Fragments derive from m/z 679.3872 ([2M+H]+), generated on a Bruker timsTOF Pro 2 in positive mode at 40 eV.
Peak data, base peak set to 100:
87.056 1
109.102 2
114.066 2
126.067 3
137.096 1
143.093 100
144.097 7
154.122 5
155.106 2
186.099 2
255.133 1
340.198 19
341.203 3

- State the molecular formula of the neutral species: C15H25N5O4
- Major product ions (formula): 340.198 C15H26N5O4+; 154.122 C9H16NO+; 143.093 C5H11N4O+
- Rings/DBs: 6
- Annotated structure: CC(NC(=O)NCc1nc(N(C)C)no1)C1CC(C(=O)O)C1(C)C
